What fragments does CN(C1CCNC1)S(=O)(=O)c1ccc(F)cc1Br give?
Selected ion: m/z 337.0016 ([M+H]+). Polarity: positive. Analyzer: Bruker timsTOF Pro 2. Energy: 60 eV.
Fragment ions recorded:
[68.0490, 24];
[70.0655, 100];
[85.0759, 27];
[172.9399, 42];
[188.9351, 11]
Collision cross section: 160.4
